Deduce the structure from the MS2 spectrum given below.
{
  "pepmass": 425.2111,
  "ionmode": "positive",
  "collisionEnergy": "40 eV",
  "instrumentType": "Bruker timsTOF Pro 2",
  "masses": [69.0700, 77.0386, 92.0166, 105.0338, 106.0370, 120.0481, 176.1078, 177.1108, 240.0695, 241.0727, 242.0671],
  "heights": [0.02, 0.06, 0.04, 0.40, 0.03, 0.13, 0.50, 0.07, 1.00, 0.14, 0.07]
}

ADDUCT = [M+H]+
FORMULA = C21H32N2O5S
GROUPS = ester, amide, sulfonamide, benzene ring
SMILES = CCN(CC)S(=O)(=O)c1ccc(C(=O)OCC(=O)NC2CCCC(C)C2C)cc1
NAME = [(2,3-dimethylcyclohexyl)carbamoyl]methyl 4-(diethylsulfamoyl)benzoate
